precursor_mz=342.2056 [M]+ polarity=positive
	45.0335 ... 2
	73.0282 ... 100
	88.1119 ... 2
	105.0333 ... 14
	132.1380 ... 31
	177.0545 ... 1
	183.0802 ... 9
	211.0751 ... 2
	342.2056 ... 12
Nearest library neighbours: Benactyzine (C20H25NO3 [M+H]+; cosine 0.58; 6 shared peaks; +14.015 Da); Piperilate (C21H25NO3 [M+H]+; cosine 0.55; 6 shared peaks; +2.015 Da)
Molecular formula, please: C21H28NO3+
Class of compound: Benzene and substituted derivatives / Diphenylmethanes
What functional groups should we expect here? ester, alcohol, quaternary ammonium, benzene ring
Putative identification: Methylbenactyzium
Identify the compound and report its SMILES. CC[N+](C)(CC)CCOC(=O)C(O)(c1ccccc1)c1ccccc1
MS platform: Orbitrap ID-X
CE: 30% (normalized)
